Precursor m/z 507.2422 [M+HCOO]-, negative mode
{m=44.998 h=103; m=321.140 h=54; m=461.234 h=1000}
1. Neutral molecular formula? C27H31FN4O2
2. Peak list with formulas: 461.234 C27H30FN4O2-
3. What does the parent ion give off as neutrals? CH2O2 (formic acid from the adduct) to 461.234
4. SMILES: O=C(NCCN1CCCC1)c1cc(-c2ccc(CN3CCOCC3)cc2)nc2ccc(F)cc12
5. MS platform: Orbitrap ID-X
6. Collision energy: NCE 20%
